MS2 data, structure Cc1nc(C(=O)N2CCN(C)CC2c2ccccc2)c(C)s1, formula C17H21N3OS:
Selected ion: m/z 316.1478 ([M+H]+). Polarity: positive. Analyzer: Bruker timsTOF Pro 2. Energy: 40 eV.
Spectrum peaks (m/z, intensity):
(98.0065 m/z, 57) "C4H4NS+"
(98.9906 m/z, 49)
(134.0975 m/z, 24) "C9H12N+"
(139.0329 m/z, 999) "C6H7N2S+"
(140.0167 m/z, 834) "C6H6NOS+"
(183.0590 m/z, 736) "C8H11N2OS+"
(197.0748 m/z, 84) "C9H13N2OS+"
(231.1507 m/z, 27)
Ion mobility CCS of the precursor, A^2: 177.5
